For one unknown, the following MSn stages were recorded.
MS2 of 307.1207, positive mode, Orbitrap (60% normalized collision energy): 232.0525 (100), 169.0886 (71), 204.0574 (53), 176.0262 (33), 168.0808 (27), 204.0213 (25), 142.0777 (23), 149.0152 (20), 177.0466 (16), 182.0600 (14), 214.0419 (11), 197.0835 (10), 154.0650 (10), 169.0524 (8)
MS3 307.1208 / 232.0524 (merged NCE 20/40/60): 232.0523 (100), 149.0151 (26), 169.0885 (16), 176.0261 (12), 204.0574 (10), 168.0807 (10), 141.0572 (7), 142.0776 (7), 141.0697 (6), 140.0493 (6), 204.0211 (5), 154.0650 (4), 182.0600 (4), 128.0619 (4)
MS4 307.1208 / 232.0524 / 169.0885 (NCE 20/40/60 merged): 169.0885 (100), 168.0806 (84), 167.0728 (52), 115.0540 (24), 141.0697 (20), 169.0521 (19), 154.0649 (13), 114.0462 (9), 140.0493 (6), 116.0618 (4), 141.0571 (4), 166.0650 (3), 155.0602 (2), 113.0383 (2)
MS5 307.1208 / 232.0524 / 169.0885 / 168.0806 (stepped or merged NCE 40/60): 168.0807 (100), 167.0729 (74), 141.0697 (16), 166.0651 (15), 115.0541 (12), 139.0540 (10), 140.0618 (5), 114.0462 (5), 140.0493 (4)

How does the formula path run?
C16H20ClN2O2+, minus C3H9NO gives C13H11ClNO+, minus CClO gives C12H11N+, minus H gives C12H10N+
So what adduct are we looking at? [M+H]+. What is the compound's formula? C16H19ClN2O2. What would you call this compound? 4-(4-chlorophenyl)-1-ethyl-N-(2-methoxyethyl)-1H-pyrrole-2-carboxamide. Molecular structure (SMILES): CCn1cc(-c2ccc(Cl)cc2)cc1C(=O)NCCOC.
